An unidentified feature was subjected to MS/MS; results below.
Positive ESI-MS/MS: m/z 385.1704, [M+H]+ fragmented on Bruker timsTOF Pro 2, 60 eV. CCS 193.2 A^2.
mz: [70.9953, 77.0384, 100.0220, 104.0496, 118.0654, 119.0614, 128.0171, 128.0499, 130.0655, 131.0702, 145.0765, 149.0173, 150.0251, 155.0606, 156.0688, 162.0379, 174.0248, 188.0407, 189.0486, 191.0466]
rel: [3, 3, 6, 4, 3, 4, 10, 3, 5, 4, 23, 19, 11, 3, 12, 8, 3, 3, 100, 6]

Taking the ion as [M+H]+, the neutral mass is 385.1704 - 1.0073 = 384.1631 Da.
Formula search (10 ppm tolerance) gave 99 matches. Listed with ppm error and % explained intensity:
C17H25FN4O3S 0.0 ppm, 94%
C18H29N2O3PS -1.4 ppm, 94%
C20H24N4O2S +2.9 ppm, 94%
Tied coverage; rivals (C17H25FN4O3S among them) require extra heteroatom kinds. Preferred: C20H24N4O2S, +2.9 ppm, RDBE 11.
Given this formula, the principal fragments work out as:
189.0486 C10H9N2S+, loss of C10H16N2O2
188.0407 C10H8N2S+, loss of C10H17N2O2
174.0248 C9H6N2S+, loss of C11H19N2O2
150.0251 C7H6N2S+, loss of C13H19N2O2
119.0614 C7H7N2+, loss of C13H18N2O2S
104.0496 C7H6N+, loss of C13H19N3O2S
100.0220 C4H6NS+, loss of C16H19N3O2
77.0384 C6H5+, loss of C14H20N4O2S; phenyl
Fragment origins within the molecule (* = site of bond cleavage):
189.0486 *Cc1csc(N(*)c2ccccc2)n1
188.0407 *Cc1csc(N(*)c2ccccc2)n1
174.0248 *c1csc(N(*)c2ccccc2)n1
100.0220 *Cc1csc(*)n1
Confirmed: CC(=O)N(c1ccccc1)c1nc(CN2CCN(C(=O)C3CC3)CC2)cs1 (C20H24N4O2S).
